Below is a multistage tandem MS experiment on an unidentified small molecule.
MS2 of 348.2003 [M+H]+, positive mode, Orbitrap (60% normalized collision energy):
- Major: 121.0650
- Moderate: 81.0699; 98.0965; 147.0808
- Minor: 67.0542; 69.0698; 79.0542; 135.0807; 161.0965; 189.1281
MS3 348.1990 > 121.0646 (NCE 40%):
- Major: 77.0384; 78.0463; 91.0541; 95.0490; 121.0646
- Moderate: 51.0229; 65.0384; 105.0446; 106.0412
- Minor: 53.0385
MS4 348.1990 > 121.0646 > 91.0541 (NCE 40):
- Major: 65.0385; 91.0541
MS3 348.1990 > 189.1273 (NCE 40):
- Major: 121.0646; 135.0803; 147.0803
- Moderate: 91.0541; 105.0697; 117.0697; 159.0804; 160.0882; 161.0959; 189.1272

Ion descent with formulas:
C20H30NO2S+ -(C12H21NOS)-> C8H9O+ -(CH2O)-> C7H7+
C20H30NO2S+ -(C7H13NOS)-> C13H17O+
1. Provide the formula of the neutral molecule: C20H29NO2S
2. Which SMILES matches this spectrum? C1CCCC1SCC(=O)N1CCCCC(c2ccc(OC)cc2)C1
